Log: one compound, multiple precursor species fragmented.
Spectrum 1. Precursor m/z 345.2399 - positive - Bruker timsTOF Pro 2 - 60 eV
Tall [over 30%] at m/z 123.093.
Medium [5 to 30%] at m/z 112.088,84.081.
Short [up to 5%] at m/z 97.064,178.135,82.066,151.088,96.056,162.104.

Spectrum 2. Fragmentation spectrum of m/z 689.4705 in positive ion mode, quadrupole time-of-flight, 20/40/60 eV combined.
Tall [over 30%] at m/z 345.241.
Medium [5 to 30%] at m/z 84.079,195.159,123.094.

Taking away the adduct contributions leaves 344.2326 from 345.2399 as [M+H]+, 344.2316 from 689.4705 as [2M+H]+.
Formula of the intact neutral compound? C18H28N6O. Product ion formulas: from the [2M+H]+ precursor, 345.241 C18H29N6O+, 195.159 C10H19N4+, 123.094 C7H11N2+, 84.079 C5H10N+. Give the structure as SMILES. CC(C)c1nc(C2CCCCN2C(=O)Cc2c(C)nn(C)c2C)n[nH]1.
